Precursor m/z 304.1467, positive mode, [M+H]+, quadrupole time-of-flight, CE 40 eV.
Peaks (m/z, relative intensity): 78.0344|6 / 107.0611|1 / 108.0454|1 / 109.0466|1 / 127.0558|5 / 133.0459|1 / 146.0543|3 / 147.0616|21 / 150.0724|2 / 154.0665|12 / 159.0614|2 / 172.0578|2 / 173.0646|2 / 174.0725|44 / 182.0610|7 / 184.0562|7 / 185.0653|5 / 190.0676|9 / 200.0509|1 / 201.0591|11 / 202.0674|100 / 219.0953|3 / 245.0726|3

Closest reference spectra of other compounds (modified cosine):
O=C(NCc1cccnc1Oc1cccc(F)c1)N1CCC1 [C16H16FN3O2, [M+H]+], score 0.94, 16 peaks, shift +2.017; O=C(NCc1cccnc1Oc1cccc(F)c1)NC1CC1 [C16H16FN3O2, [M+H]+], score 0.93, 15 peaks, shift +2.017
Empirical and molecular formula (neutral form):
C16H18FN3O2
Which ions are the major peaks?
202.0674 C12H9FNO+; 201.0591 C12H8FNO+; 190.0676 C11H9FNO+; 184.0562 C12H7FN+; 174.0725 C11H9FN+
How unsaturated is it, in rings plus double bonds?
9
Any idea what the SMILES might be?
CC(C)NC(=O)NCc1cccnc1Oc1cccc(F)c1
